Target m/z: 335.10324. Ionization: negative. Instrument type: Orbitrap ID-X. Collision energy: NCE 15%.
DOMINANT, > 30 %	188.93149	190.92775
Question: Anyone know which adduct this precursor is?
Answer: [M+Cl]-
Question: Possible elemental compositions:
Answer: C14H16N6O2 (+1.2 ppm), C9H19F3N6S (-1.9 ppm), C19H18F2O (+4.2 ppm); 19 CHNOPSFCl formulas within 5 ppm
Question: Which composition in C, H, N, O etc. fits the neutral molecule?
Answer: C14H16N6O2
